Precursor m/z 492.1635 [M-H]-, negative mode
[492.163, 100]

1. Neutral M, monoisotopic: 493.1705
2. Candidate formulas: C23H31N3O5S2 (+0.5 ppm), C22H29FN5O3PS (-1.0 ppm), C18H23F4N7O5 (+2.2 ppm); 148 CHNOPSFCl formulas within 5 ppm
3. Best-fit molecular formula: C23H31N3O5S2
4. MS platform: Orbitrap ID-X
5. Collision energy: 20% (normalized)
